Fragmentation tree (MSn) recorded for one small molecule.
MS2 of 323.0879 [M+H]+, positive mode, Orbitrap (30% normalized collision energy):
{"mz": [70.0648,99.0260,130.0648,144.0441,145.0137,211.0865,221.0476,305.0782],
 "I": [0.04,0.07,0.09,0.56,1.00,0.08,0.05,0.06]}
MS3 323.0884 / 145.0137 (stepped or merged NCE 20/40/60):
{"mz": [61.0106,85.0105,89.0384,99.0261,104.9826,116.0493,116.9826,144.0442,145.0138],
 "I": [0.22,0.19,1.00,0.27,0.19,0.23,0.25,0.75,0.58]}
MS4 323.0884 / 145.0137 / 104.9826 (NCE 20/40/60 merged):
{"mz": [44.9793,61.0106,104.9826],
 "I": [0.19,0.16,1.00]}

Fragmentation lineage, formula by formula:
C15H19N2O2S2+, minus C9H10N2O2 gives C6H9S2+, minus C3H4 gives C3H5S2+
1. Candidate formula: C15H18N2O2S2
2. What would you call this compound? N-[(6-hydroxy-1,4-dithiepan-6-yl)methyl]-1H-indole-2-carboxamide
3. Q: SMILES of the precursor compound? O=C(NCC1(O)CSCCSC1)c1cc2ccccc2[nH]1
